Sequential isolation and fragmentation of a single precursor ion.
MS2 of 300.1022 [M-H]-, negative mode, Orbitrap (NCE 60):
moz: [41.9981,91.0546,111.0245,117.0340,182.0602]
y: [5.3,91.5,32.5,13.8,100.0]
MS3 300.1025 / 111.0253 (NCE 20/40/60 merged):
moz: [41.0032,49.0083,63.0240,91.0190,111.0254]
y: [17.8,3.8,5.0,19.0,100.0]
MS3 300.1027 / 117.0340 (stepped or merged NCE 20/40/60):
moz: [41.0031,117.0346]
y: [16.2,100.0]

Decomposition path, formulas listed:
C20H14NO2-, minus C12H9NO gives C8H5O-
- Neutral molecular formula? C20H15NO2
- Canonical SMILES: O=C(Cc1ccccc1)Nc1ccc2c(c1)oc1ccccc12
